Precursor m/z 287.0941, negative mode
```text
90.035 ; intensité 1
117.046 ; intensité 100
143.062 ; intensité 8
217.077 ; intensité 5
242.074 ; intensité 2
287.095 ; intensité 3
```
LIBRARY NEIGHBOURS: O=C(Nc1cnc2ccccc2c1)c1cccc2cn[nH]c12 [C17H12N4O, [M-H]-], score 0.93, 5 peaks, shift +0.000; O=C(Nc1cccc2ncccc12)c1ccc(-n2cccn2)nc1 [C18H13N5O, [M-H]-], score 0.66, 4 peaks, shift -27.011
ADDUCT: [M-H]-
FORMULA: C17H12N4O
FRAGMENTS: 143.062 C9H7N2-; 117.046 C7H5N2-
GROUPS: amide; benzene ring; pyridine; pyrazole
SMILES: c12cccnc1ccc(NC(=O)c1cccc3cn[nH]c13)c2
NAME: N-(quinolin-6-yl)-1H-indazole-7-carboxamide
INSTRUMENT: Bruker timsTOF Pro 2
COLLISION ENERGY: 40 eV
CCS: 167.1
